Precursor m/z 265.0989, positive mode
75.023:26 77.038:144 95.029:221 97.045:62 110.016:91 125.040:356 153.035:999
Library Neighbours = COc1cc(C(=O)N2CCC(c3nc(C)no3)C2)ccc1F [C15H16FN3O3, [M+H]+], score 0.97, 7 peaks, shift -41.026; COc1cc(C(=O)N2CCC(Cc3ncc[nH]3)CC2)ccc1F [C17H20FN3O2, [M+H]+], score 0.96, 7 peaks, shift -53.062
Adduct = [M+H]+
Formula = C13H13FN2O3
Smiles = O=C(NCc1cc(C)on1)c1ccc(OC)c(F)c1
Name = 3-fluoro-4-methoxy-N-[(5-methyl-1,2-oxazol-3-yl)methyl]benzamide
Instrument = Bruker timsTOF Pro 2
Collision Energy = 40 eV
Ccs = 155.9
